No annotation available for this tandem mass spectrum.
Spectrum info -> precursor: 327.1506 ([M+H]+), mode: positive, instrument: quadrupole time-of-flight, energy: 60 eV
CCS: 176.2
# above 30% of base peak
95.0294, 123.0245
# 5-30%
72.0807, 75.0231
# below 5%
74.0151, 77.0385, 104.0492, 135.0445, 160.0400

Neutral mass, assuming [M+H]+: 327.1506 - 1.0073 = 326.1433 Da.
formula_candidates=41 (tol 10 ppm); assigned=C19H19FN2O2; error=+0.8 ppm; rdbe=11
Taking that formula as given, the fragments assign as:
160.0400 C9H6NO2+, loss of C10H14FN
123.0245 C7H4FO+, loss of C12H16N2O
104.0492 C7H6N+, loss of C12H14FNO2
95.0294 C6H4F+, loss of C13H16N2O2
77.0385 C6H5+, loss of C13H15FN2O2; phenyl
75.0231 C6H3+, loss of C13H17FN2O2
74.0151 C6H2+, loss of C13H18FN2O2
72.0807 C4H10N+, loss of C15H10FNO2
Assign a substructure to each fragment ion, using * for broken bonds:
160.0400 *C(=O)Nc1cccc(C)c1C(*)=O
123.0245 *C(=O)c1cccc(F)c1
104.0492 *Nc1cccc(C)c1*
95.0294 *c1cccc(F)c1
Answer: 3-fluoro-N-[3-methyl-2-(pyrrolidine-1-carbonyl)phenyl]benzamide; C19H19FN2O2; Cc1cccc(NC(=O)c2cccc(F)c2)c1C(=O)N1CCCC1
